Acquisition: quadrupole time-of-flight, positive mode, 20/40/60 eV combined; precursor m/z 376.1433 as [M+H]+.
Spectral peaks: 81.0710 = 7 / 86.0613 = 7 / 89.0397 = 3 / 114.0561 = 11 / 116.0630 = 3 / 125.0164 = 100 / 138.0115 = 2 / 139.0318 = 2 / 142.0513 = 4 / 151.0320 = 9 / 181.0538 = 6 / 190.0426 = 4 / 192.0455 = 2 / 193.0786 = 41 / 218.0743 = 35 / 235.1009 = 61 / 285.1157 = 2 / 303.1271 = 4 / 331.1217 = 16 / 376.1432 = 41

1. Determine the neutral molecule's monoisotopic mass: 375.1350
2. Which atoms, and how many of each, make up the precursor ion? C19H23ClN3O3+
3. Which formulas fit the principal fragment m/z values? 235.1009 C13H16ClN2+, 193.0786 C12H14Cl+, 125.0164 C7H6Cl+
4. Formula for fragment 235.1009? C13H16ClN2+
5. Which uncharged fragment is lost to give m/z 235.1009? C6H7NO3
6. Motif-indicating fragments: 125.0164 = chlorobenzyl
7. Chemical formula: C19H22ClN3O3
8. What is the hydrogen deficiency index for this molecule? 10
9. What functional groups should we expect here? amide; benzene ring; aryl chloride
10. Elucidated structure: NC(=O)C1CCC(c2nc(C3(c4cccc(Cl)c4)CCCCC3)no2)O1
